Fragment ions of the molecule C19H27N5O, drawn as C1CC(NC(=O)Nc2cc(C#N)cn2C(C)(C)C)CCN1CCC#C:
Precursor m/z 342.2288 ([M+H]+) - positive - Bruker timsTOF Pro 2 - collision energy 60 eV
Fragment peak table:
strong, > 30 % | 134.035 [C6H4N3O+] 139.087 [C7H11N2O+]
medium, 5–30 % | 81.045 [C4H5N2+] 82.066 [C5H8N+] 96.045 [C5H6NO+] 106.040 [C5H4N3+] 108.056 [C5H6N3+] 179.118 [C10H15N2O+]
Collision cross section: 192.5
